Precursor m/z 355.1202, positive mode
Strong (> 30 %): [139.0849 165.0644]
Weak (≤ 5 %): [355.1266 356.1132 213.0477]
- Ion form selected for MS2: [M+Na]+
- Empirical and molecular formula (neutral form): C16H20N4O2S
- The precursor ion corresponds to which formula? C16H20N4NaO2S+
- Unsaturation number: 9
- SMILES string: CN(C)C(=O)CCNC(=O)Nc1nc(Cc2ccccc2)cs1
- Instrument: Bruker timsTOF Pro 2
- Energy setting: 20 eV
- CCS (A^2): 178.1
